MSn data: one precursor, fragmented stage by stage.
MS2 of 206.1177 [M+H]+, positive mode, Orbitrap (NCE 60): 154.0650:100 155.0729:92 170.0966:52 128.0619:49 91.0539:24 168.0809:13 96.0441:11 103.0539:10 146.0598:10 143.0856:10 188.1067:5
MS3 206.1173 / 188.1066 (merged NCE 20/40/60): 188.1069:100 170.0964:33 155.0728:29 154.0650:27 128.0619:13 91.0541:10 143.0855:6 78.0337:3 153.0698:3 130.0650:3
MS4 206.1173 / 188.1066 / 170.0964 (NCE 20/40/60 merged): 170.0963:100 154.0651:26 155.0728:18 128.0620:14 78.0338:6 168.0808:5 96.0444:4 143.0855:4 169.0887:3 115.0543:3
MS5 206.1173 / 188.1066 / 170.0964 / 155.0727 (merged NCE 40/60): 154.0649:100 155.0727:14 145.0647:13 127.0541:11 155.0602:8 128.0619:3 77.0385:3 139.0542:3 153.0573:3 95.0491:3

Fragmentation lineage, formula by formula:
C12H16NO2+, minus H2O gives C12H14NO+, minus H2O gives C12H12N+, minus CH3 gives C11H9N+
Formula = C12H15NO2
Smiles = c1(N2CCCC2)ccc(C)cc1C(=O)O
